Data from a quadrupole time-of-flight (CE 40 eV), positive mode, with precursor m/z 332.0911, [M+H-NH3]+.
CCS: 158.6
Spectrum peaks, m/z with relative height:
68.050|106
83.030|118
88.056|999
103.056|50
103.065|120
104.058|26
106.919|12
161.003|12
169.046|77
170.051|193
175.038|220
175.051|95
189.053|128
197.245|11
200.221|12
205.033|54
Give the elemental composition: C15H16F4N2O3. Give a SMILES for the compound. c1ccc(OC(F)(F)F)c(CCC(=O)N2CC(F)CC2C(N)=O)c1.
